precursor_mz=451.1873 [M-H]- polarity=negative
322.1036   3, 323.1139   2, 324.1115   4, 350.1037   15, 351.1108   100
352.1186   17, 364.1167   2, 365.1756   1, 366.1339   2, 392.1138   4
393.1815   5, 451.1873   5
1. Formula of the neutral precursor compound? C26H24N6O2
2. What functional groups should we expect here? amide; aniline nitrogen; benzene ring; pyrazole; pyrimidine
3. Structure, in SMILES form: c1ccc(OCC(=O)NC(C)C)cc1-c1nc(Nc2ccc3[nH]ncc3c2)c2ccccc2n1
4. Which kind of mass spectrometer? Orbitrap ID-X
5. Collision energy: 45% (normalized)
